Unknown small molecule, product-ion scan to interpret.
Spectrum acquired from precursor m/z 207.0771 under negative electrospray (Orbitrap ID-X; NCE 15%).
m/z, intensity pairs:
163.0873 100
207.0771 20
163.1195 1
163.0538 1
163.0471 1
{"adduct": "[M-H]-", "formula": "C10H12N2O3", "smiles": "Cc1nc(C(=O)N(C)C)ccc1C(=O)O"}
